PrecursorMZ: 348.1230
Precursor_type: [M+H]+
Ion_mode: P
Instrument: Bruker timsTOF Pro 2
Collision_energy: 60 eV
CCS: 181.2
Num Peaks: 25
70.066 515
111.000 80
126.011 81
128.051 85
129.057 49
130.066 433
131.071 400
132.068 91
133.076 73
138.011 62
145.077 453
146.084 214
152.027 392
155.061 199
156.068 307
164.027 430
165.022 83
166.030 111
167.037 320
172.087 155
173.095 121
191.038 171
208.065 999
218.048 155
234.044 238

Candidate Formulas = C10H22FN3O7S (-1.5 ppm), C16H18ClN5O2 (+2.4 ppm), C14H14F5N5 (-3.5 ppm), C16H23F2NOS2 (-9.2 ppm); 77 CHNOPSFCl formulas within 10 ppm
Formula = C16H18ClN5O2
Precursor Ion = C16H19ClN5O2+
Smiles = Cc1cc(NC(=O)C2CCCN2C(N)=O)nn1-c1ccccc1Cl
